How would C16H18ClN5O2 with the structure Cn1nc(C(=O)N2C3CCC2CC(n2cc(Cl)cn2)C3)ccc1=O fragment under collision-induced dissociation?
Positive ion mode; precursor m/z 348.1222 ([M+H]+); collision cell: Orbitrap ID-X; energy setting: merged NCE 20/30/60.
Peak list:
strong (>30%): 137.0345 [C6H5N2O2+] 155.0450 246.1238 [C13H16N3O2+] 348.1224 [C16H19ClN5O2+]
medium (5-30%): 93.0697 [C7H9+] 95.0124 109.0281 154.0609 [C6H8N3O2+]
